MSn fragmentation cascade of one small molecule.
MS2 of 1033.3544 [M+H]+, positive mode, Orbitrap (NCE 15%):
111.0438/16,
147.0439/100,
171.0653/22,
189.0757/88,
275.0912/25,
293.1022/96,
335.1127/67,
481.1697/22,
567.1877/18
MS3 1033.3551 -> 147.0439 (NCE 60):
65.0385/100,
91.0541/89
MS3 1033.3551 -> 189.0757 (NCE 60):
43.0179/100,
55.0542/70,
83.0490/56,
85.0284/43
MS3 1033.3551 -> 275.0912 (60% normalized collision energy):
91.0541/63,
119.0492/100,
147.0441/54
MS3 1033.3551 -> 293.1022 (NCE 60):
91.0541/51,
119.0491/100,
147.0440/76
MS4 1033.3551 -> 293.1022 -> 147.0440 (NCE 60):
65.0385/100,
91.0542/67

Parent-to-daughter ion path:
C49H61O24+ -(C40H54O22)-> C9H7O2+
C49H61O24+ -(C41H48O19)-> C8H13O5+
{"formula": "C49H60O24", "class": "Flavonoids / Flavonoid glycosides", "smiles": "CC(=O)OC1C(OC2C(C)OC(Oc3cc(O)c(C4OCC(O)C(O)C4OC4OC(C)C(O)C(O)C4O)c(O)c3C(=O)CCc3ccc(O)cc3)C(OC(=O)C=Cc3ccc(O)cc3)C2O)OC(C)C(O)C1O"}
